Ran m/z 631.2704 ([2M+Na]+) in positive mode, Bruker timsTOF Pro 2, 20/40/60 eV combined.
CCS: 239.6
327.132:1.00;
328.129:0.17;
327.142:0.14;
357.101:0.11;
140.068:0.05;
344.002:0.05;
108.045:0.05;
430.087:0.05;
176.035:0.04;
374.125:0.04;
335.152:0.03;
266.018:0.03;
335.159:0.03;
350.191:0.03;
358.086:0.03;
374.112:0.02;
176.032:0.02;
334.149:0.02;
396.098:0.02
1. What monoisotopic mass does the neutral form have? 304.1399
2. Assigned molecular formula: C14H19F3N2O2
3. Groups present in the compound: amide, lactam, pyrrolidine, trifluoromethyl
4. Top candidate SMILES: CN1CC(C(=O)N2CC3CCCC3(C(F)(F)F)C2)CC1=O
